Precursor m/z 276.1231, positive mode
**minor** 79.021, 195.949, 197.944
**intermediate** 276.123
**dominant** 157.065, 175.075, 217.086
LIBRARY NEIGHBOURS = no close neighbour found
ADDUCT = [M+NH4]+
FORMULA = C15H14O4
GROUPS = ester; benzene ring
SMILES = CC(=O)Oc1cc(C)c(OC(C)=O)c2ccccc12
NAME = Acetomenaphthone
INSTRUMENT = Orbitrap ID-X
COLLISION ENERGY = NCE 15
